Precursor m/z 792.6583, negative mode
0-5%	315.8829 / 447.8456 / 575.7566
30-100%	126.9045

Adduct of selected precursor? [M+HCOO]-. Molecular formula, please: C14H8I4O4. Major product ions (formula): 126.9045 I-. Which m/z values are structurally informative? 126.9045 = iodide. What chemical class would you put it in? Benzene and substituted derivatives / Diphenylethers. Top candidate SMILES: O(c1cc(I)c(O)c(I)c1)c1c(I)cc(CC(=O)O)cc1I. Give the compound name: Tetrac. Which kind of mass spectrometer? Orbitrap ID-X. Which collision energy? NCE 20.
